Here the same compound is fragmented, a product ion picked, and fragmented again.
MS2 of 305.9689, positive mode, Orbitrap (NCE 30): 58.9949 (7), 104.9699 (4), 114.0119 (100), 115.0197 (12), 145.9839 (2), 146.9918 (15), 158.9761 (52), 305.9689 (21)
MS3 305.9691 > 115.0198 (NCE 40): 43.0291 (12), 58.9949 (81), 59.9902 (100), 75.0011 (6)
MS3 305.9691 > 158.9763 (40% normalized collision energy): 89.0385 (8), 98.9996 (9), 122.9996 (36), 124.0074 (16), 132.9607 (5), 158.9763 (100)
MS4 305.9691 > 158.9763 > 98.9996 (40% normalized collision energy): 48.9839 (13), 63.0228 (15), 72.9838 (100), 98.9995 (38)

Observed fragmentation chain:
C10H10Cl2N3S2+ -(C7H5Cl2S)-> C3H5N3S+
C10H10Cl2N3S2+ -(C3H5N3S2)-> C7H5Cl2+ -(C2HCl)-> C5H4Cl+
Q: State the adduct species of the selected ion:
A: [M+H]+
Q: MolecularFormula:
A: C10H9Cl2N3S2
Q: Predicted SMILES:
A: n1nc(CSCc2ccc(Cl)cc2Cl)sc1N
